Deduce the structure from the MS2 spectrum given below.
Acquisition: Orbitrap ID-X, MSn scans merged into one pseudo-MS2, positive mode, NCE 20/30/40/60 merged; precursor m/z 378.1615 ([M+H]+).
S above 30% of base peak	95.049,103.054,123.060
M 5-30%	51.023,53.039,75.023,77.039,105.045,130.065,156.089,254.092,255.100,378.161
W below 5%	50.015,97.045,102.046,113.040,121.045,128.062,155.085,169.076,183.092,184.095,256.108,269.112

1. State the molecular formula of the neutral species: C22H20FN3O2
2. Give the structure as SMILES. c1cc(CCNC2=C(c3c(C)[nH]c4ccccc34)C(=O)N(C)C2=O)ccc1F
3. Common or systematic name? IM-12
